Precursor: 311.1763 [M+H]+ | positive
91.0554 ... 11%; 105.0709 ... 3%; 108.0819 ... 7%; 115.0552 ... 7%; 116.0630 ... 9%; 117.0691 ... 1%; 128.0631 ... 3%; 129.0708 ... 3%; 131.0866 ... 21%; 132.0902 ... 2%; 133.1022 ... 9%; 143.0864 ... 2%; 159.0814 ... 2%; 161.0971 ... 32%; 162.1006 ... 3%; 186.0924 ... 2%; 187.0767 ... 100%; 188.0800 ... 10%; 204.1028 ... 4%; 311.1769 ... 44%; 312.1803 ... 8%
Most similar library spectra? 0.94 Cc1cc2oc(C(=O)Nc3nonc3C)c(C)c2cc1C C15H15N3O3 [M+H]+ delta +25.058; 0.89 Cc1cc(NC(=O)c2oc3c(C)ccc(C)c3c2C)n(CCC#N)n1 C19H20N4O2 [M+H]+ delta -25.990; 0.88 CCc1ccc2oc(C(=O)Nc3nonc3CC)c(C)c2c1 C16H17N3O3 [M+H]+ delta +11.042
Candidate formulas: C17H27O3P (-2.4 ppm), C10H24FN6O2P (+2.5 ppm), C19H22N2O2 (+2.9 ppm), C18H27ClO2 (-3.0 ppm); 25 CHNOPSFCl formulas within 10 ppm
MolecularFormula: C19H22N2O2
Assign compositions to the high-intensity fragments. 187.0767 C12H11O2+, 161.0971 C11H13O+, 133.1022 C10H13+, 131.0866 C10H11+, 91.0554 C7H7+
Annotated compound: N-[(1S,3R)-3-(cyanomethyl)cyclopentyl]-3,4,7-trimethyl-1-benzofuran-2-carboxamide
Annotation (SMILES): Cc1ccc(C)c2c(C)c(C(=O)NC3CCC(CC#N)C3)oc12
MS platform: Bruker timsTOF Pro 2
Which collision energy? 20/40/60 eV combined
CCS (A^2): 176.1
